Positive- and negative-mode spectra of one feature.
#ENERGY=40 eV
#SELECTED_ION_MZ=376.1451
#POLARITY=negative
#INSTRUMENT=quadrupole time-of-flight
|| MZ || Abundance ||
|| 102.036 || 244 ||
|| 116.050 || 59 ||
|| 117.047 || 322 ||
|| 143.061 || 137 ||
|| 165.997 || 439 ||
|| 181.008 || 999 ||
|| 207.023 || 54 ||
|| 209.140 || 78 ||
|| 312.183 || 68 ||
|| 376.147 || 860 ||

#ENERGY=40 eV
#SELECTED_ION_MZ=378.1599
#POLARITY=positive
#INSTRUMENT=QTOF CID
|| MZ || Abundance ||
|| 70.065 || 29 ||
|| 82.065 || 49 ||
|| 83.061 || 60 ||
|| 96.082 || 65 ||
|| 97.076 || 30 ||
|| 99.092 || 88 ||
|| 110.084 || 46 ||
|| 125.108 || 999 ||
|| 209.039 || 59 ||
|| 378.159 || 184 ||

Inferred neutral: 377.1524 from 376.1451 as [M-H]-, 377.1526 from 378.1599 as [M+H]+
{"formula": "C17H23N5O3S", "fragments": "from the [M+H]+ precursor, 125.108 C7H13N2+; 99.092 C5H11N2+; 96.082 C6H10N+; 83.061 C4H7N2+; 82.065 C5H8N+", "smiles": "CC(NS(=O)(=O)c1cccc(C#N)c1)C(=O)NCC1CN2CCN1CC2"}
